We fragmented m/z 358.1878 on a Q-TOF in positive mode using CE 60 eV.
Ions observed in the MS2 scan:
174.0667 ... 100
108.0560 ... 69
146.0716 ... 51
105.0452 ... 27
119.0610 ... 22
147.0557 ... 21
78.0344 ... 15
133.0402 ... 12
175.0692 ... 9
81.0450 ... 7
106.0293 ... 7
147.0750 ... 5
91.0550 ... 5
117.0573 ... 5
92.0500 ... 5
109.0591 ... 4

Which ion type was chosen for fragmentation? [M+H]+. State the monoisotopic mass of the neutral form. 357.1801. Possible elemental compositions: C18H23N5O3 (+1.2 ppm), C10H27N7O5S (+3.0 ppm), C13H23F4N5O2 (+4.9 ppm), C13H29F2N5S2 (-7.6 ppm), C15H24F5N3O (-9.6 ppm); 45 CHNOPSFCl formulas within 10 ppm. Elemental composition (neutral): C18H23N5O3. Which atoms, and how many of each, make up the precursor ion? C18H24N5O3+. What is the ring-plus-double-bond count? 10. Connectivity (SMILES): Cc1cc2ncc(C(=O)NC3CCC(=O)NC3C3CCCO3)c(C)n2n1. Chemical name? 2,7-dimethyl-N-[(2S,3S)-6-oxo-2-(oxolan-2-yl)piperidin-3-yl]pyrazolo[1,5-a]pyrimidine-6-carboxamide.
